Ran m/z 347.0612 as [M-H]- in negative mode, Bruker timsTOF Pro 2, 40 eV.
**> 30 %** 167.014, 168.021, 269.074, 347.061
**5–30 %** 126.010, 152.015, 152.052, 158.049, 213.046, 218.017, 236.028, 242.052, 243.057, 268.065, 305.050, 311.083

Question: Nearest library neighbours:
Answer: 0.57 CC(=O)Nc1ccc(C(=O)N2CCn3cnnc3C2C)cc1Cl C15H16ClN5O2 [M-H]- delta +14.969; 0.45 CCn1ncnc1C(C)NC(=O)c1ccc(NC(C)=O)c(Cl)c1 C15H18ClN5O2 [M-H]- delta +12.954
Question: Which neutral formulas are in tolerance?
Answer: C10H14ClFN8OS (+0.3 ppm), C16H6F2N8 (+0.4 ppm), C17H14ClFN2O3 (+2.2 ppm), C11H21FO7S2 (-8.0 ppm), C14H8N10S (+8.8 ppm); 117 CHNOPSFCl formulas within 10 ppm
Question: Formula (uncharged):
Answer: C17H14ClFN2O3
Question: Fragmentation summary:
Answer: 269.074 C15H10FN2O2-, 168.021 C8H7ClNO-, 152.015 C7H3FNO2-
Question: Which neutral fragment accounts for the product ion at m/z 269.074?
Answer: C2H3ClO
Question: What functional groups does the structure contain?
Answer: amide, benzene ring, aryl fluoride, aryl chloride
Question: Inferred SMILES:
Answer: c1cc(Cl)c(C(=O)N2CCOc3ccc(F)cc32)cc1NC(C)=O
